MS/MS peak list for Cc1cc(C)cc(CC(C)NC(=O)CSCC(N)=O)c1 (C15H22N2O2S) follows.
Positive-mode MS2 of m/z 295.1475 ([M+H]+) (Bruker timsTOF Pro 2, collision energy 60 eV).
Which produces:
77.039:0.07 = C6H5+
91.055:0.34 = C7H7+
103.055:0.08 = C8H7+
104.062:0.08 = C8H8+
105.070:0.06 = C8H9+
115.055:0.05
117.070:0.11 = C9H9+
119.086:1.00 = C9H11+
CCS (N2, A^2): 171.1
